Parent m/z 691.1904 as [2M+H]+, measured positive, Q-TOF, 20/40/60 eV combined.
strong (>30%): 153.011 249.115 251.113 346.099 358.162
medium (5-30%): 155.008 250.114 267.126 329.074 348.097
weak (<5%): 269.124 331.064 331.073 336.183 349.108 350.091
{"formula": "C14H20ClN3O3S", "fragments": "346.099 C14H21ClN3O3S+; 267.126 C14H20ClN2O+; 249.115 C14H18ClN2+; 153.011 C8H6ClO+", "name": "N-{[1-(2-chloro-4-methylbenzoyl)piperidin-2-yl]methyl}aminosulfonamide", "smiles": "Cc1ccc(C(=O)N2CCCCC2CNS(N)(=O)=O)c(Cl)c1"}
